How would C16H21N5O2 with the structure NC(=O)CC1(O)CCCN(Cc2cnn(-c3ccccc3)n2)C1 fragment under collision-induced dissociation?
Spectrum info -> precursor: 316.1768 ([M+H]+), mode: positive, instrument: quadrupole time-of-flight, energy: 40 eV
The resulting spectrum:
158.072 100 C9H8N3+
103.054 39
96.081 8 C6H10N+
253.145 6 C15H17N4+
77.038 4 C6H5+
131.061 3
